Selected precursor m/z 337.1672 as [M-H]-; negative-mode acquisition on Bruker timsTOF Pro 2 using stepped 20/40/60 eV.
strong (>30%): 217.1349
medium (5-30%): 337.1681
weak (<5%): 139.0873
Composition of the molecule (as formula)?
C19H22N4O2
Name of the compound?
2-[(phenylformamido)methyl]-N-(pyridin-3-yl)piperidine-1-carboxamide
Structural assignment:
O=C(NCC1CCCCN1C(=O)Nc1cccnc1)c1ccccc1
